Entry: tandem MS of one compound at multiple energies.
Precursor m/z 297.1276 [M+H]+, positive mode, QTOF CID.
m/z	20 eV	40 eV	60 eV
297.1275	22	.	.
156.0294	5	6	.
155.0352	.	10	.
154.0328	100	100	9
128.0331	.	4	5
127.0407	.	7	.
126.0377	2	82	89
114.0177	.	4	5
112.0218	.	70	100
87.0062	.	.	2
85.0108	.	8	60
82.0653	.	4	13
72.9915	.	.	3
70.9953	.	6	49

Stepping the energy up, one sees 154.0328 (C7H8NOS+) lose its lead to 112.0218 (C5H6NS+).
Question: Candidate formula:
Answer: C14H20N2O3S
Question: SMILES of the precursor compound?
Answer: C(C(=O)O)C1CCN(C(=O)CCc2csc(C)n2)CC1
Question: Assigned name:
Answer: 2-{1-[3-(2-methyl-1,3-thiazol-4-yl)propanoyl]piperidin-4-yl}acetic acid
